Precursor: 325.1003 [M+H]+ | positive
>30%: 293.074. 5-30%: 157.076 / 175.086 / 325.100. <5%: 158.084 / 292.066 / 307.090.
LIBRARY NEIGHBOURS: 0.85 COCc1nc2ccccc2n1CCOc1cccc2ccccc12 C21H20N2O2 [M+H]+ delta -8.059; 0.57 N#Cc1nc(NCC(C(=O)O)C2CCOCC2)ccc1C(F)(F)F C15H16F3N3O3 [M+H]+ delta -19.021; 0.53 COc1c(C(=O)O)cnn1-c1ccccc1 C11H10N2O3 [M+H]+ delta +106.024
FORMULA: C18H16N2O2S
FRAGMENTS: 307.090 C18H15N2OS+; 293.074 C17H13N2OS+; 158.084 C10H10N2+; 157.076 C10H9N2+
SMILES: COC(=O)c1ccccc1SCc1nc2ccccc2nc1C
INSTRUMENT: Orbitrap ID-X
COLLISION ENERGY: NCE 20%
